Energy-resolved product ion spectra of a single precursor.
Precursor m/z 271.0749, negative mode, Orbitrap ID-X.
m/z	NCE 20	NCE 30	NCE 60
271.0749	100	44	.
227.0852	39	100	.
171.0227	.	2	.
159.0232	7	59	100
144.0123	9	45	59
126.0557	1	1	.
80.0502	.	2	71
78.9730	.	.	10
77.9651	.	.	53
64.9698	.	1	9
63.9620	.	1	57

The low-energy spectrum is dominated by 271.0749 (C11H15N2O4S-), the high-energy spectrum by 159.0232 (C5H7N2O2S-).
ADDUCT: [M-H]-
FRAGMENTS: 227.0852 C10H15N2O2S-; 159.0232 C5H7N2O2S-; 144.0123 C5H6NO2S-; 80.0502 C5H6N-; 77.9651 NO2S-; 63.9620 O2S-
FORMULA: C11H16N2O4S
SMILES: Cn1ccc(S(=O)(=O)N2CCC(C(=O)O)CC2)c1
NAME: 1-[(1-methyl-1H-pyrrol-3-yl)sulfonyl]piperidine-4-carboxylic acid
